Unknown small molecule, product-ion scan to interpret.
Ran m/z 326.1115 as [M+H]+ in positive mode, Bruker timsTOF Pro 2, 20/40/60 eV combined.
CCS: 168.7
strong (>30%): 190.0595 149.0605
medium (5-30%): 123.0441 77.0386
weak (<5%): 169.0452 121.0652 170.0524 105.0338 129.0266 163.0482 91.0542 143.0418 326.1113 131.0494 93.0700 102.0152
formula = C15H14F3N3O2
smiles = CN(Cc1ccc2c(c1)OCCO2)c1nccc(C(F)(F)F)n1
